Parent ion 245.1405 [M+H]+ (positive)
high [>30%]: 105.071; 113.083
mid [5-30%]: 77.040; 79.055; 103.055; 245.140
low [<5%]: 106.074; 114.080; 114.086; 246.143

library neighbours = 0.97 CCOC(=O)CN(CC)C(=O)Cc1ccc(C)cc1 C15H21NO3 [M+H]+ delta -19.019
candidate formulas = C10H17FN4O2 (-1.4 ppm), C13H16N4O (+3.3 ppm), C11H21N2O2P (-3.4 ppm), C13H24S2 (+5.2 ppm), C8H16F4N4 (+8.7 ppm); 9 CHNOPSFCl formulas within 10 ppm
formula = C13H16N4O
smiles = Cc1nnc(NC(=O)C(C)c2ccccc2)n1C
instrument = Bruker timsTOF Pro 2
collision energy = 20/40/60 eV combined
ccs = 154.6
